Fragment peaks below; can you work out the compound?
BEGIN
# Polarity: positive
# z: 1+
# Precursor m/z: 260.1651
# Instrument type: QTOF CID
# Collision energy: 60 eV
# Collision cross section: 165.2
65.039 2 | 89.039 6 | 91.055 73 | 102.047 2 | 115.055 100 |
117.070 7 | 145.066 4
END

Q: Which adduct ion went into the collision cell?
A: [M+H]+
Q: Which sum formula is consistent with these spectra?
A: C16H21NO2
Q: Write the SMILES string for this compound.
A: O=C(c1cccc(C2CC2)c1)N1CCC(CO)CC1
